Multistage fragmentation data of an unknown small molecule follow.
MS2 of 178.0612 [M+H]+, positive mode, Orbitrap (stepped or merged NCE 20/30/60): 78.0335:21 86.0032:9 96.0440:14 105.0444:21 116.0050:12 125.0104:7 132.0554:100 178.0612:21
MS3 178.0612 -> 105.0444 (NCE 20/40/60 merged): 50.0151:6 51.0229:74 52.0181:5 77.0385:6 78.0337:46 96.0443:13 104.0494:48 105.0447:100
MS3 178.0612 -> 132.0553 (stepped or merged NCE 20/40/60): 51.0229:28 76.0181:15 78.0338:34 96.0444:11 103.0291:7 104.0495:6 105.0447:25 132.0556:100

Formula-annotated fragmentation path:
C8H8N3O2+ -(CH2O2)-> C7H6N3+
FORMULA: C8H7N3O2
SMILES: C(C(=O)O)n1ncc2cccnc21
